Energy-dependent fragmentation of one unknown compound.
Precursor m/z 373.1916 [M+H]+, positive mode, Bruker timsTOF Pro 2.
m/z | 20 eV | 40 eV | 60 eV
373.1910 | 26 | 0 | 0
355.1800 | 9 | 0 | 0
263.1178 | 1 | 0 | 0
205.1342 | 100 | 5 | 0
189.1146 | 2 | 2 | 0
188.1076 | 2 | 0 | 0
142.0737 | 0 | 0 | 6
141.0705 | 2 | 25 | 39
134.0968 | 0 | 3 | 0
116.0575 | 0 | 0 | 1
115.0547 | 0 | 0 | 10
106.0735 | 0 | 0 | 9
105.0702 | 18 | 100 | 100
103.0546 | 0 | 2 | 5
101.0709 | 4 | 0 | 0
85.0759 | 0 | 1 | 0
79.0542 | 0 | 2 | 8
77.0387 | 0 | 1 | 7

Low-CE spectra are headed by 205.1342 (C12H17N2O+); high-CE spectra are headed by 105.0702 (C8H9+).
What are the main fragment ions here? 205.1342 C12H17N2O+, 141.0705 C11H9+, 105.0702 C8H9+
Provide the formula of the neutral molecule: C24H24N2O2
Elucidated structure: c1cc(CC(=O)NC2CCN(Cc3ccc(C)cc3)C2=O)cc2ccccc12
